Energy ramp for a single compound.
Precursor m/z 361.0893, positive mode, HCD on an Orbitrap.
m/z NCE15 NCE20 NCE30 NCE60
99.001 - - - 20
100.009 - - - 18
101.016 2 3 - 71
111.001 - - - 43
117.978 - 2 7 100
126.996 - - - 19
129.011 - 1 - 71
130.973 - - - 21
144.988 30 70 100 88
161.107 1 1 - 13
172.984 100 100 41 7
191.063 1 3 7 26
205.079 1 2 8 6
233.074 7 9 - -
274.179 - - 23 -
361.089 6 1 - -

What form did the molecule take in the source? [M+H]+
Annotate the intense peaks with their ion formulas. 172.984 C5H5N2OS2+, 144.988 C4H5N2S2+, 129.011 C4H5N2OS+, 126.996 C4H3N2OS+, 111.001 C4H3N2S+, 101.016 C3H5N2S+, 100.009 C3H4N2S+, 99.001 C3H3N2S+
What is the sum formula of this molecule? C15H16N6OS2
Report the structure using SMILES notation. Cc1cc(C)c(-n2nnnc2SCC(=O)Nc2nccs2)c(C)c1
